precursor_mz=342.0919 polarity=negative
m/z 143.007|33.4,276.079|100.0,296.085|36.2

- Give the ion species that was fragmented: [M+HCOO]-
- Exact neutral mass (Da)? 297.0932
- Which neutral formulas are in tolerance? C15H17ClFNO2 (+1.7 ppm), C14H20NO2PS (-5.2 ppm), C9H17F5NO2P (+6.7 ppm), C9H20N3O4PS (+8.4 ppm); 36 CHNOPSFCl formulas within 10 ppm
- Which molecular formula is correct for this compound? C15H17ClFNO2
- What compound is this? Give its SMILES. O=C(Cc1cccc(Cl)c1F)NC1CC12CCOCC2
- Chemical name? 2-(3-chloro-2-fluorophenyl)-N-{6-oxaspiro[2.5]octan-1-yl}acetamide
- Instrument: Bruker timsTOF Pro 2
- Energy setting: 20 eV
- CCS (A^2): 188.4
